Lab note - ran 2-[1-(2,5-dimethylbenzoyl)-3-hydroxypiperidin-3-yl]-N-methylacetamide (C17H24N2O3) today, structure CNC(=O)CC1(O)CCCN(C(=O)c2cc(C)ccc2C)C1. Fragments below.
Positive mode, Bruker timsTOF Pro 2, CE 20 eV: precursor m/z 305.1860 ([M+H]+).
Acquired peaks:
  82.0665 2 C5H8N+
  96.0817 5 C6H10N+
  105.0707 4 C8H9+
  133.0655 100 C9H9O+
  155.1185 44 C8H15N2O+
  287.1765 23 C17H23N2O2+
  305.1864 29 C17H25N2O3+
Collision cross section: 171.9
